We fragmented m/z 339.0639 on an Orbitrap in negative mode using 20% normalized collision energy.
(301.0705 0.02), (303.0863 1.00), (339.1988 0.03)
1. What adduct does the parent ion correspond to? [M+Cl]-
2. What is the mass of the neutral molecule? 304.0947
3. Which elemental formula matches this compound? C16H16O6
4. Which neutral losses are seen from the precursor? ClH (hydrogen chloride) to 303.0863
5. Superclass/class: Organooxygen compounds / Ethers
6. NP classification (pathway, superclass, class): Shikimates and Phenylpropanoids; Isoflavonoids
7. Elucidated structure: OCC1(O)COc2cc(O)ccc2-c2cc(O)c(O)cc2C1
8. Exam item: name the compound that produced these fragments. (R)-7-(Hydroxymethyl)-7,8-dihydro-6H-dibenzo[b,d]oxocine-3,7,10,11-tetraol
